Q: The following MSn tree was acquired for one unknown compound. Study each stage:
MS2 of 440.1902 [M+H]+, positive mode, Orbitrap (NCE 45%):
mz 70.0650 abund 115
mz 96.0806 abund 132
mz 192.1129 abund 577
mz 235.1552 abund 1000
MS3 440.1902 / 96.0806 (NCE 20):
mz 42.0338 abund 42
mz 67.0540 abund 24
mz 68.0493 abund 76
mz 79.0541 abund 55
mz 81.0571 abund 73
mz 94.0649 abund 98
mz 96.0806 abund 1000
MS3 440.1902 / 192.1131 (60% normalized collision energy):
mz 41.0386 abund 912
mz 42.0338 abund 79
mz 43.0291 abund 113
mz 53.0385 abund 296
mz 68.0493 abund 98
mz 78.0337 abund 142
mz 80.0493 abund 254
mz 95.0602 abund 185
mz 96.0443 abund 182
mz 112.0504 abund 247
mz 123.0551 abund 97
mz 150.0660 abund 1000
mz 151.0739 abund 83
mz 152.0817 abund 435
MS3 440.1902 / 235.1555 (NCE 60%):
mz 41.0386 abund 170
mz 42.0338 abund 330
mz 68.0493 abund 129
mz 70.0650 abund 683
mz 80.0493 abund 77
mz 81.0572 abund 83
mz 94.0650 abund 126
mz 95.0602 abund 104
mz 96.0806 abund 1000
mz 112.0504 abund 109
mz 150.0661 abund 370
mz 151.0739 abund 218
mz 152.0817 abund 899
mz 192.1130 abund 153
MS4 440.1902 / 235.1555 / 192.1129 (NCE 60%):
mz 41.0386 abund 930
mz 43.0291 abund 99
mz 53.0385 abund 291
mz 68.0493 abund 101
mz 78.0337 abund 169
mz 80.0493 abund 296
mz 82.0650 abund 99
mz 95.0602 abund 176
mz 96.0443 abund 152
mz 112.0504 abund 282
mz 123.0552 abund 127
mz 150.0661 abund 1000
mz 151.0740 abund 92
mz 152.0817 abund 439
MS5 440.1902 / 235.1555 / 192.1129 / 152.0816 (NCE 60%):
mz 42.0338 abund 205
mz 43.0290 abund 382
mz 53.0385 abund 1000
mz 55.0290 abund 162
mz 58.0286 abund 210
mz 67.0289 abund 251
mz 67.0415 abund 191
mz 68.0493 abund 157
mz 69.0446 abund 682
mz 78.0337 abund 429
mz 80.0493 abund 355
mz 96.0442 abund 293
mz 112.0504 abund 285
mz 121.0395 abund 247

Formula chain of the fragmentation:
C20H25F3N5O3+, minus C14H15F3N4O3 gives C6H10N+
C20H25F3N5O3+, minus C10H11F3N2O2 gives C10H14N3O+
C20H25F3N5O3+, minus C8H6F3NO2 gives C12H19N4O+, minus C2H5N gives C10H14N3O+, minus C3H4 gives C7H10N3O+
formula: C20H24F3N5O3
smiles: Cn1nc(C2CCN(CC(=O)Nc3ccc(OC(F)(F)F)cc3)CC2)n(C2CC2)c1=O
